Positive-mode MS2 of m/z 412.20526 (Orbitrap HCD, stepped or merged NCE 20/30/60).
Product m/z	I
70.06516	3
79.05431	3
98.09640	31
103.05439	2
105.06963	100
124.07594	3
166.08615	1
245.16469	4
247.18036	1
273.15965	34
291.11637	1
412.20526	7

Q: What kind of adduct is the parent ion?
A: [M+H]+
Q: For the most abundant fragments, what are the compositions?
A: 273.15965 C16H21N2O2+; 105.06963 C8H9+; 98.09640 C6H12N+
Q: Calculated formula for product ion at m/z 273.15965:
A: C16H21N2O2+
Q: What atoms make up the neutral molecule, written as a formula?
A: C23H29N3O2S
Q: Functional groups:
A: amide, urea, thioether, benzene ring, piperidine
Q: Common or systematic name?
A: 3-METHYL-N3-[(4-METHYLPHENYL)METHYL]-N1-[3-(METHYLSULFANYL)PHENYL]PIPERIDINE-1,3-DICARBOXAMIDE
Q: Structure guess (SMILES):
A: CSc1cccc(NC(=O)N2CCCC(C)(C(=O)NCc3ccc(C)cc3)C2)c1
